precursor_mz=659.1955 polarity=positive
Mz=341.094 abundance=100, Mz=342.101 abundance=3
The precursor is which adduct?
[2M+Na]+
From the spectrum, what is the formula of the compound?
C16H18N2O3S
Which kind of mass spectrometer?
Bruker timsTOF Pro 2
Collision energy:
20 eV
Collision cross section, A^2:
236.7
